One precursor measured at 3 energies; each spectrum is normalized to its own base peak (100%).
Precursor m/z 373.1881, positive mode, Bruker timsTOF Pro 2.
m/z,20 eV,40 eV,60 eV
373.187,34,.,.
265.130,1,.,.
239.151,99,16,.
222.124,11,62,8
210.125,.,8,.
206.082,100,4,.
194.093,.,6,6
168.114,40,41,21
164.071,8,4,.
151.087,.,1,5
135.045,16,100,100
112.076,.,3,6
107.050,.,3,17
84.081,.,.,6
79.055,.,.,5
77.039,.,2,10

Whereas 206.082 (C11H12NO3+) is the most intense fragment under gentle conditions, 135.045 (C8H7O2+) prevails under harsh ones.
{"adduct": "[M+H]+", "formula": "C19H24N4O4", "smiles": "Cc1ccc(C(=O)NCCC(=O)N2CCC(c3nc(C)no3)CC2)c(O)c1", "name": "2-hydroxy-4-methyl-N-{3-[4-(3-methyl-1,2,4-oxadiazol-5-yl)piperidin-1-yl]-3-oxopropyl}benzamide"}
